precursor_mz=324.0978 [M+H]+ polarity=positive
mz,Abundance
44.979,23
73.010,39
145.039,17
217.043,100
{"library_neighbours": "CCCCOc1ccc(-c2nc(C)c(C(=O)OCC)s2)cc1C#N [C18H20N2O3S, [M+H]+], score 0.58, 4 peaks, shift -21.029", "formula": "C15H15F2N3OS", "fragments": "217.043 C11H9N2OS+, 145.039 C8H5N2O+", "smiles": "Cc1csc(-c2ccc(NC(=O)N3CCC(F)(F)C3)cc2)n1", "instrument": "Orbitrap ID-X", "collision_energy": "NCE 60"}
